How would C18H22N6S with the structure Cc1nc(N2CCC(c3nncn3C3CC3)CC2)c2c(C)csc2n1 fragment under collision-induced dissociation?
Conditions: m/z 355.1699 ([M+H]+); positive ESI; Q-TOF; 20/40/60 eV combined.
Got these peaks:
<5%: 204.0599 [C10H10N3S+]
5-30%: 138.0362 / 151.0983 [C7H11N4+] / 163.0330 [C8H7N2S+] / 176.1187 [C10H14N3+] / 244.0906 [C13H14N3S+] / 246.1062 [C13H16N3S+]
>30%: 355.1711 [C18H23N6S+]
CCS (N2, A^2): 179.1
